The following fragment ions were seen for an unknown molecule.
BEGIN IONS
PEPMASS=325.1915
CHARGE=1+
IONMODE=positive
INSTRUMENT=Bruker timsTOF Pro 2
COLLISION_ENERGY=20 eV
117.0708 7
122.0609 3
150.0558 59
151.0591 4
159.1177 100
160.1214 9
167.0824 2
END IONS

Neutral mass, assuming [M+H]+: 325.1915 - 1.0073 = 324.1842 Da.
Only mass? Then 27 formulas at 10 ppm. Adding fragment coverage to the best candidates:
C13H24N8S -0.7 ppm, 93%
C20H24N2O2 +1.4 ppm, 98%
C17H25FN2O3 -2.2 ppm, 98%
C15H25ClN6 +4.0 ppm, 93%
C17H28N2O2S -9.0 ppm, 100%
Rather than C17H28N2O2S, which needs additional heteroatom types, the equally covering C20H24N2O2 is selected (+1.4 ppm, RDBE 10).
Explaining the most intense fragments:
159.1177 C12H15+, loss of C8H10N2O2
150.0558 C8H8NO2+, loss of C12H17N
122.0609 C7H8NO+, loss of C13H17NO
117.0708 C9H9+, loss of C11H16N2O2
Structural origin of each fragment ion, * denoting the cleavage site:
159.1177 *C1c2ccccc2CCC1(C)C
150.0558 *C(=O)Cn1cccc(C)c1=O
122.0609 *Cn1cccc(C)c1=O
Structure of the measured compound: N-(2,2-dimethyl-1,2,3,4-tetrahydronaphthalen-1-yl)-2-(3-methyl-2-oxo-1,2-dihydropyridin-1-yl)acetamide, C20H24N2O2, Cc1cccn(CC(=O)NC2c3ccccc3CCC2(C)C)c1=O.
